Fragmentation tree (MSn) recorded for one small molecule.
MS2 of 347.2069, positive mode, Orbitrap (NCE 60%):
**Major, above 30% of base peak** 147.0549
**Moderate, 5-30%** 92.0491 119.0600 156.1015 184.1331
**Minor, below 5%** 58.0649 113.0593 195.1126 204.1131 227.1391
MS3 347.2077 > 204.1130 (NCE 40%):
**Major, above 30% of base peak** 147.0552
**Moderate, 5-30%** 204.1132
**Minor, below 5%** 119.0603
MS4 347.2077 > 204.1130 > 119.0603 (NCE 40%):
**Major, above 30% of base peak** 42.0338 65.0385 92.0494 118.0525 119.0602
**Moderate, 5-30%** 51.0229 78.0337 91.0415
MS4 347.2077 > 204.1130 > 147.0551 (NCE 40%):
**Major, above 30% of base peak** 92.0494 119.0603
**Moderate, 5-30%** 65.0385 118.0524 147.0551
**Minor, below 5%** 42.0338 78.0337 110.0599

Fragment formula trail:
C18H27N4O3+ -(C7H13NO2)-> C11H14N3O+ -(C4H7NO)-> C7H7N2+
C18H27N4O3+ -(C7H13NO2)-> C11H14N3O+ -(C3H7N)-> C8H7N2O+
{"adduct": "[M+H]+", "formula": "C18H26N4O3", "smiles": "COC(=O)C1CCN(CCCNC(=O)c2cc3c(ccn3C)[nH]2)CC1"}
